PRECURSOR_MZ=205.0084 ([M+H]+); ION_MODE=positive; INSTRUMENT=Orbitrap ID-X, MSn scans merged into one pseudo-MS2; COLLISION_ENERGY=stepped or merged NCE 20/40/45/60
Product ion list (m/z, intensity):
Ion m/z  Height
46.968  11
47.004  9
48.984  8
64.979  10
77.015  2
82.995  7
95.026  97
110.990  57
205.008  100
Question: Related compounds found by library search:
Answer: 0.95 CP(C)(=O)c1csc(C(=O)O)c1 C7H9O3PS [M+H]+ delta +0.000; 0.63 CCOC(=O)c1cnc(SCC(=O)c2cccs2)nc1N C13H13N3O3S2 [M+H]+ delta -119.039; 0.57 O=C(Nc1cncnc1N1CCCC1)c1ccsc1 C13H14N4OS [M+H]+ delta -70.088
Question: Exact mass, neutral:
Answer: 204.0010
Question: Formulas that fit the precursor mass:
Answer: C7H9O3PS (+0.6 ppm), C6H5FN2O3S (+3.1 ppm), C3H10Cl2N4S (+3.9 ppm); 6 CHNOPSFCl formulas within 5 ppm
Question: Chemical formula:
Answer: C7H9O3PS
Question: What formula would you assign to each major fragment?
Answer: 110.990 C5H3OS+; 82.995 C4H3S+; 47.004 CH4P+
Question: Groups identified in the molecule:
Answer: carboxylic acid, thiophene
Question: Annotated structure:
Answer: CP(C)(=O)c1ccc(C(=O)O)s1
